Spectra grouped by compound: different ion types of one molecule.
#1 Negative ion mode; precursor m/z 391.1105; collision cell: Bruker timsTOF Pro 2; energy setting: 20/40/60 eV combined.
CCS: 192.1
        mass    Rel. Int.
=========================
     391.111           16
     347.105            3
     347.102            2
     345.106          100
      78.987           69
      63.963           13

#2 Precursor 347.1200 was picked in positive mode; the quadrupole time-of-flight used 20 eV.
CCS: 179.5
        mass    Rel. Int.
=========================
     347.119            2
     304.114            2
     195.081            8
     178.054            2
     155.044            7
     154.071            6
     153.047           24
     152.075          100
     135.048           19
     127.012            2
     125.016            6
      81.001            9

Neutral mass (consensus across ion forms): 346.1123 from 391.1105 as [M+HCOO]-, 346.1127 from 347.1200 as [M+H]+
Predicted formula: C15H23ClN2O3S
Interpreted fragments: from the [M+H]+ precursor, 152.075 C5H14NO2S+, 135.048 C5H11O2S+, 125.016 C7H6Cl+, 81.001 CH5O2S+
Annotated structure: c1(C(CC)NC(=O)NC(C)CCS(C)(=O)=O)ccc(Cl)cc1
